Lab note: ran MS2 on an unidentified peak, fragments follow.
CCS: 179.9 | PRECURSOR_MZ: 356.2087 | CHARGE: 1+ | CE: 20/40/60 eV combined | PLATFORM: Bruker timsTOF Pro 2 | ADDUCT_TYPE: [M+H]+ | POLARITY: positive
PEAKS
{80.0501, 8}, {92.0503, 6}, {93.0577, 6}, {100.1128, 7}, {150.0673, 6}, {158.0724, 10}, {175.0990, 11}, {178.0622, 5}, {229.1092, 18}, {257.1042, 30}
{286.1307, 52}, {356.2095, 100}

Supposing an [M+H]+ ion, M works out to 356.2087 - 1.0073 = 355.2014 Da.
Of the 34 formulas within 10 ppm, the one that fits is C19H25N5O2 (+1.7 ppm, RDBE 10).
Identify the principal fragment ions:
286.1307 C14H16N5O2+, loss of C5H10
257.1042 C13H13N4O2+, loss of C6H13N
229.1092 C12H13N4O+, loss of C7H13NO
175.0990 C9H11N4+, loss of C10H15NO2
158.0724 C9H8N3+, loss of C10H18N2O2
100.1128 C6H14N+, loss of C13H12N4O2
93.0577 C6H7N+, loss of C13H19N4O2
92.0503 C6H6N+, loss of C13H20N4O2
80.0501 C5H6N+, loss of C14H20N4O2
Possible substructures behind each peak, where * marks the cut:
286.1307 *N1CC(C(=O)Nc2cnn(Cc3ccncc3)c2)CC1=O
257.1042 *C(=O)CC(*)C(=O)Nc1cnn(Cc2ccncc2)c1
175.0990 *Nc1cnn(Cc2ccncc2)c1
158.0724 *c1cnn(Cc2ccncc2)c1
So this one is 5-oxo-1-(pentan-3-yl)-N-{1-[(pyridin-4-yl)methyl]-1H-pyrazol-4-yl}pyrrolidine-3-carboxamide, C19H25N5O2, with SMILES O=C1CC(C(=O)Nc2cnn(Cc3ccncc3)c2)CN1C(CC)CC.
